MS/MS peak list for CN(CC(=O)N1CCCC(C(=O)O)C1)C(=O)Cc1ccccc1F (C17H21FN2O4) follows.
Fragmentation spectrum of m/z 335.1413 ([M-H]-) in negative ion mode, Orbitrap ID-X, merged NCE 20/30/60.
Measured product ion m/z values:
199.1087	100	C9H15N2O3-
128.0714	25	C6H10NO2-
155.1187	16	C8H15N2O-
87.0560	13	C3H7N2O-
335.1403	11	C17H20FN2O4-
109.0456	4	C7H6F-
176.0829	2
